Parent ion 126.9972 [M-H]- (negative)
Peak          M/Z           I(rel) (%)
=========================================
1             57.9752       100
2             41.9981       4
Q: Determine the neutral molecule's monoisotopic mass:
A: 128.0044
Q: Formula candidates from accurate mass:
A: C4H4N2OS (+0.3 ppm), C3H6ClFO2 (+3.4 ppm), C2H6FO3P (+4.8 ppm)
Q: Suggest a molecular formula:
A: C4H4N2OS
Q: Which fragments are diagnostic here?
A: 41.9981 = cyanate
Q: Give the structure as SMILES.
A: O=c1ccnc(S)[nH]1
Q: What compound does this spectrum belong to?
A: 2-thiouracil
Q: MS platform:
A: Orbitrap ID-X
Q: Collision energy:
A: NCE 60
